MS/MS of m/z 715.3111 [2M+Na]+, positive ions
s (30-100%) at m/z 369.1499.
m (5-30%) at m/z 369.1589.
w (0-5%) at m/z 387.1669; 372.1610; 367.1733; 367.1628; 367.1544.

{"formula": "C15H21F3N4O2", "instrument": "Bruker timsTOF Pro 2", "collision_energy": "20 eV", "ccs": "264.6"}
